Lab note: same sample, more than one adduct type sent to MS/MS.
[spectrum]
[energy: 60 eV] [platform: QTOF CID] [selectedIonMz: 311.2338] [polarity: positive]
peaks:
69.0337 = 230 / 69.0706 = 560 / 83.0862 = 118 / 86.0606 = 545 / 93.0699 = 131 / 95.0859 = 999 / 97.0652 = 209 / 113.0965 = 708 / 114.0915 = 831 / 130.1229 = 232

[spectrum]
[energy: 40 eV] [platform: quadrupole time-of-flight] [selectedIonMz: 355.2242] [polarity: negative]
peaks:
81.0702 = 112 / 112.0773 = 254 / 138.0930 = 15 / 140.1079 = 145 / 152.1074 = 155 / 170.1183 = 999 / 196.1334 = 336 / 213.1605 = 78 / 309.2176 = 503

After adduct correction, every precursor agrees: 310.2265 from 311.2338 as [M+H]+; 310.2260 from 355.2242 as [M+HCOO]-.
Question: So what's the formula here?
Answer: C17H30N2O3
Question: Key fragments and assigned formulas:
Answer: from the [M+H]+ precursor, 114.0915 C6H12NO+; 113.0965 C7H13O+; 95.0859 C7H11+; 86.0606 C4H8NO+; 69.0706 C5H9+
Question: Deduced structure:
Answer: C1(C(=O)NC(C)CC(=O)NCC2(C)CCOCC2)CCCC1
